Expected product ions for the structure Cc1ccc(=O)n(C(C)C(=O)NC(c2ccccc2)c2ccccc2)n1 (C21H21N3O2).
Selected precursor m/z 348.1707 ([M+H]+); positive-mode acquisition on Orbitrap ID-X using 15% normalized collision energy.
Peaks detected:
intense:
167.0856 [C13H11+], 165.0659 [C8H9N2O2+]
moderate:
137.0709 [C7H9N2O+]
